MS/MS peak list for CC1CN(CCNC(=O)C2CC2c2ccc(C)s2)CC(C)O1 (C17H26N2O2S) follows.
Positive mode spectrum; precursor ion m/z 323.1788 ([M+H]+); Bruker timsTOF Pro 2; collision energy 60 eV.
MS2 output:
s over 30%: 97.0110 [C5H5S+]; 103.0547; 137.0426 [C8H9S+]; 150.0147 [C8H6OS+]
m 5 to 30%: 77.0386; 91.0549; 122.0189 [C7H6S+]; 131.0497; 132.0570; 135.0269 [C8H7S+]; 147.0270 [C9H7S+]; 149.0298 [C8H7NS+]
Ion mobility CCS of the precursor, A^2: 185.3
